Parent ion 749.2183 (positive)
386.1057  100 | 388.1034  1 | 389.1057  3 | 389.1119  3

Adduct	[2M+Na]+
Formula	C18H19ClFN3O2
Rdbe	10
Instrument	Bruker timsTOF Pro 2
Collision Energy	40 eV
Ccs	253.0
